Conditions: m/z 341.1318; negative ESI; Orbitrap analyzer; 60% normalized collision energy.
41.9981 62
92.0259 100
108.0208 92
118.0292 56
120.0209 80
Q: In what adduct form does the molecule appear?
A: [M-H]-
Q: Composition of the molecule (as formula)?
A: C19H22N2O2S
Q: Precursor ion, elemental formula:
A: C19H21N2O2S-
Q: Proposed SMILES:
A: CCc1ccc(C=NNC(=O)c2ccc(OC3CCCC3)cc2)s1
Q: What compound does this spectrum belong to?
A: 4-(cyclopentyloxy)-N'-[(5-ethyl-2-thienyl)methylene]benzohydrazide
